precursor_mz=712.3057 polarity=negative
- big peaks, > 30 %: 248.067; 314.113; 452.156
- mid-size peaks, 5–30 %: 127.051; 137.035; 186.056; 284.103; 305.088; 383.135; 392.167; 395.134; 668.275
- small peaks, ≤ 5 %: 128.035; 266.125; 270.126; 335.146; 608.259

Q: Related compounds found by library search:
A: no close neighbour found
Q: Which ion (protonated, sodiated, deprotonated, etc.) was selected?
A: [M-H]-
Q: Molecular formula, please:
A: C32H43N9O10
Q: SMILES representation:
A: CC(=O)NC(CCCN=C(N)N)C(=O)NC(CCC(=O)O)C(=O)NC(C(=O)NC(Cc1ccccc1)C(=O)Nc1ccc([N+](=O)[O-])cc1)C(C)O
Q: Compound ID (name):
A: RETF
Q: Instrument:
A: Orbitrap ID-X
Q: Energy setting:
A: NCE 30%
